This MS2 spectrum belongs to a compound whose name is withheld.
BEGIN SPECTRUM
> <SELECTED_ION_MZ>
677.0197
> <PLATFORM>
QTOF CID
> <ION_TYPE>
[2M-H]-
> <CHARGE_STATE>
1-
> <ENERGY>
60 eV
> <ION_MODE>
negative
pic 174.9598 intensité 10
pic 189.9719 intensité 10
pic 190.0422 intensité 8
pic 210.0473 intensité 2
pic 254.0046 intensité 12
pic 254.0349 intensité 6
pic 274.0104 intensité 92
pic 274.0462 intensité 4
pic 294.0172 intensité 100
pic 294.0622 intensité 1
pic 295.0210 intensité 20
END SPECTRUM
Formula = C12H12ClF2NO4S
Groups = carboxylic acid; sulfonamide; benzene ring; aryl chloride
Name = 3-chloro-4-[(2,2-difluorocyclopentyl)sulfamoyl]benzoic acid
Smiles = C(=O)(O)c1ccc(S(=O)(=O)NC2CCCC2(F)F)c(Cl)c1
